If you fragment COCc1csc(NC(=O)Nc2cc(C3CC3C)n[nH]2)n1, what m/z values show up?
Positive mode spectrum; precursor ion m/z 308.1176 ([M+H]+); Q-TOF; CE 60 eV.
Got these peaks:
70.9960 8
86.0067 6 C3H4NS+
96.0563 3 C4H6N3+
110.0355 5 C4H4N3O+
113.0177 48 C4H5N2S+
122.0357 100 C5H4N3O+
136.0512 4 C6H6N3O+
138.9966 8 C5H3N2OS+
148.0511 3 C7H6N3O+
149.0587 2
164.0823 6 C8H10N3O+
Ion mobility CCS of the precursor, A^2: 175.7
